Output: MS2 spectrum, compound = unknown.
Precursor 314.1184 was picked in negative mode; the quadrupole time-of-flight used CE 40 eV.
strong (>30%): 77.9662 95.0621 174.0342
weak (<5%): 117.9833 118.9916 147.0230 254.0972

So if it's [M-H]-, the molecule itself is 314.1184 + 1.0073 = 315.1257 Da.
Candidates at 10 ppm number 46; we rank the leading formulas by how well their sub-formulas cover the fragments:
C13H21N3O4S +1.3 ppm, 100%
C10H22FN3O5S -2.4 ppm, 100%
C11H23FNO6P +3.1 ppm, 100%
C8H22ClN7O2S +4.0 ppm, 100%
C10H20ClF2N5O2 -5.3 ppm, 100%
Fragment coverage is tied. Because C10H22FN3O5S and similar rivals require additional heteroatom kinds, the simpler C13H21N3O4S is chosen (+1.3 ppm; RDBE 5).
My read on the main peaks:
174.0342 C5H8N3O2S-, loss of C8H12O2
95.0621 C5H7N2-, loss of C8H13NO4S
77.9662 NO2S-, loss of C13H20N2O2
Spectrum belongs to 2-[1-(1-ethyl-1H-pyrazole-4-sulfonamido)cyclohexyl]acetic acid (C13H21N3O4S); structure given as CCn1cc(S(=O)(=O)NC2(CC(=O)O)CCCCC2)cn1.
